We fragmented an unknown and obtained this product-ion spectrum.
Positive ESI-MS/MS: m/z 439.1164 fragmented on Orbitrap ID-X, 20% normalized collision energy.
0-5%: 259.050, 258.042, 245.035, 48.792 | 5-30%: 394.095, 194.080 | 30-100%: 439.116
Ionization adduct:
[M+H]+
Molecular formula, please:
C22H19ClN4O4
Proposed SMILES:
COc1cc(CNc2ccc(Cl)c(-c3nc4ncccc4o3)c2)ccc1OCC(N)=O
Which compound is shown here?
2-{4-[(4-chloro-3-[1,3]oxazolo[4,5-b]pyridin-2-ylanilino)methyl]-2-methoxyphenoxy}acetamide
